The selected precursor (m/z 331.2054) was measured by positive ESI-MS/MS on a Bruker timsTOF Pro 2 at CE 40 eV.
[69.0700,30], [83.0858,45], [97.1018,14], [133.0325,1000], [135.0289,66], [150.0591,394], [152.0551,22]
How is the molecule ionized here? [M+H]+. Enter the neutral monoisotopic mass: 330.1977. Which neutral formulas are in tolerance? C16H27F5O (-0.3 ppm), C16H30N2O3S (+1.2 ppm), C18H31ClO3 (+5.9 ppm), C16H30F4S (-7.0 ppm), C12H26N8OS (+9.4 ppm); 22 CHNOPSFCl formulas within 10 ppm. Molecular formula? C16H30N2O3S. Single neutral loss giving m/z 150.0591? C11H19NO. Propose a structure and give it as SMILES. CC(CCC1CCCCC1)NC(=O)NCC1CCS(=O)(=O)C1.
